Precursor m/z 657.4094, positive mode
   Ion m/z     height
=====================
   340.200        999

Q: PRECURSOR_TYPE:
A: [2M+Na]+
Q: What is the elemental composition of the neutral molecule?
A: C18H27N3O2
Q: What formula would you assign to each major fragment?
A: 340.200 C18H27N3NaO2+
Q: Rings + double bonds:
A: 7
Q: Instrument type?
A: Bruker timsTOF Pro 2
Q: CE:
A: 40 eV
Q: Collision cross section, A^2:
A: 268.7
